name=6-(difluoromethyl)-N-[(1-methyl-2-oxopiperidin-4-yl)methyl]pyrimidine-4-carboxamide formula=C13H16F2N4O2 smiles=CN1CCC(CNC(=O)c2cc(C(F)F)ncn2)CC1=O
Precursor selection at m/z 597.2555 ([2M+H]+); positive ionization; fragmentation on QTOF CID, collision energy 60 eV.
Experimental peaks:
(84.080,30) (C5H10N+);(126.092,212) (C7H12NO+);(196.067,112) (C9H8F2N3+);(222.084,87) (C11H10F2N3+);(252.095,33) (C12H12F2N3O+);(281.121,1000) (C13H15F2N4O+)
Collision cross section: 218.6
